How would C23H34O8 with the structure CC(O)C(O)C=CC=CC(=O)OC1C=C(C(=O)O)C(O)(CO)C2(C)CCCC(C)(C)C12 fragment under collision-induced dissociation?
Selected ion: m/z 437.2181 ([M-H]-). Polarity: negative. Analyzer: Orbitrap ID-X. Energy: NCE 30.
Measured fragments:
65.039 2 C5H5-
83.050 6 C5H7O-
127.040 2 C6H7O3-
171.066 100 C8H11O4-
188.120 2 C13H16O-
203.143 23 C14H19O-
205.123 9 C13H17O2-
207.138 13 C13H19O2-
221.154 20 C14H21O2-
247.133 2 C15H19O3-
265.143 93 C15H21O4-
